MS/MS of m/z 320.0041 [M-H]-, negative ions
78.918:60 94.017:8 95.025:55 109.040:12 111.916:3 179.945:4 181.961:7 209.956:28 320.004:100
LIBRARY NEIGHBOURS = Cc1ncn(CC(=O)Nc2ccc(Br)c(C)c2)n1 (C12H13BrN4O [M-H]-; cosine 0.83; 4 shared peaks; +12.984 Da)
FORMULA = C13H12BrN3O2
FRAGMENTS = 209.956 C8H5BrNO-; 181.961 C7H5BrN-; 109.040 C5H5N2O-; 95.025 C4H3N2O-; 94.017 C4H2N2O-; 78.918 Br-
DIAGNOSTIC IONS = 78.918 = bromide
NAME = N-[(3-BROMOPHENYL)METHYL]-2-METHOXYPYRIMIDINE-5-CARBOXAMIDE
SMILES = N(Cc1cccc(Br)c1)C(=O)c1cnc(OC)nc1
INSTRUMENT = Orbitrap ID-X
COLLISION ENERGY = NCE 20/30/60 merged
